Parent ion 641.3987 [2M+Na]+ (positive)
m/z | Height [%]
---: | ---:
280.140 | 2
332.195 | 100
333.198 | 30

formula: C16H27N3O3
instrument: Bruker timsTOF Pro 2
collision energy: 20/40/60 eV combined
ccs: 255.8
